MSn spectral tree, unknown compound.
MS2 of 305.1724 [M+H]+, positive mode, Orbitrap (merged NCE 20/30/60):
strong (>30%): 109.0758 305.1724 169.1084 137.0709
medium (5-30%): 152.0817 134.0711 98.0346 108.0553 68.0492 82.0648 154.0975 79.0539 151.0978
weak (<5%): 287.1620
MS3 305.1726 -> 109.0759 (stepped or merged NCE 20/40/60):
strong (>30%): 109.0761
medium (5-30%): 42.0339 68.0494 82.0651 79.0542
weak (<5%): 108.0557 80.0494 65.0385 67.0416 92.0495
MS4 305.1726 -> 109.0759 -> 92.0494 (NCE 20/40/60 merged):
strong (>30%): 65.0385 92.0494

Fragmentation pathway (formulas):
C14H21N6O2+ -(C8H12N4O2)-> C6H9N2+ -(H3N)-> C6H6N+
- Predicted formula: C14H20N6O2
- Can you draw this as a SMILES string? Cc1cc(C)n(CC(=O)NCC2CCC(c3ncn[nH]3)O2)n1
